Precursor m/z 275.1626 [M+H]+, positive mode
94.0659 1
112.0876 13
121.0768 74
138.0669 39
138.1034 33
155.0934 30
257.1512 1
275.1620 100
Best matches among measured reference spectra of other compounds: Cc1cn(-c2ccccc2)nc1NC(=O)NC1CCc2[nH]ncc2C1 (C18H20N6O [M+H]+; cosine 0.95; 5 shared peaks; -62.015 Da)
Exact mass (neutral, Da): 274.1542
Formulas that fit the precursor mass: C10H19FN6O2 (-0.1 ppm), C13H18N6O (+4.1 ppm), C17H22O3 (-5.7 ppm); 15 CHNOPSFCl formulas within 10 ppm
Identify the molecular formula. C13H18N6O
Deduced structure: Cc1cc(NC(=O)NC2CCc3[nH]ncc3C2)nn1C
Instrument: Bruker timsTOF Pro 2
CE: 20 eV
